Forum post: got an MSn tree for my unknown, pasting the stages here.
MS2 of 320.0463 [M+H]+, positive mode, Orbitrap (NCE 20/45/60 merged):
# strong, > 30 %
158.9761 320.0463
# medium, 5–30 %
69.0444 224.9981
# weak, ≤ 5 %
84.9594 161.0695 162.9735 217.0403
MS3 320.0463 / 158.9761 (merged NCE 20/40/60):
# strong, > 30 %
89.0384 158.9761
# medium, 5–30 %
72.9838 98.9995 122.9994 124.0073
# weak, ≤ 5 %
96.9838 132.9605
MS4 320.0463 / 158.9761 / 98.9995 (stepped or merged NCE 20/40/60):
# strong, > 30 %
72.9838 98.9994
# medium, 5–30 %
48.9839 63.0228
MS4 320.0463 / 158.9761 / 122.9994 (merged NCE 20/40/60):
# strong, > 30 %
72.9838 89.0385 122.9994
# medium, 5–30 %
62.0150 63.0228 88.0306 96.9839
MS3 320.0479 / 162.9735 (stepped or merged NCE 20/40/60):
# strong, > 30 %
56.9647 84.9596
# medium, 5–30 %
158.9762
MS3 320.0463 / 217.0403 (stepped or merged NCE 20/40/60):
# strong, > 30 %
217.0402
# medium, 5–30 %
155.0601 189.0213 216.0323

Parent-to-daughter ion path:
C14H12Cl2N5+, minus C7H7N5 gives C7H5Cl2+, minus C2HCl gives C5H4Cl+
C14H12Cl2N5+, minus C7H7N5 gives C7H5Cl2+, minus ClH gives C7H4Cl+
C14H12Cl2N5+, minus C3H4ClN2 gives C11H8ClN3+
{"formula": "C14H11Cl2N5", "smiles": "Clc1ccc(CNc2cc(-n3ccnc3)ncn2)c(Cl)c1"}
